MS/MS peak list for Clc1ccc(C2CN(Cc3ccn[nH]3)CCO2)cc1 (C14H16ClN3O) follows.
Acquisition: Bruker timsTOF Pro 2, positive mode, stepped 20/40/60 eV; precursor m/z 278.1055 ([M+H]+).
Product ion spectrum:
# Peak m/z;Abund
81.045;0.43
91.056;0.02
103.055;0.04
119.073;0.02
124.088;0.22
125.015;0.05
130.066;0.31
131.073;0.16
139.032;0.03
149.015;0.03
153.035;0.04
164.027;0.06
166.043;0.28
180.058;0.02
181.076;0.05
182.084;0.07
197.061;0.22
198.069;0.38
217.053;0.40
278.106;1.00
CCS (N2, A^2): 165.5
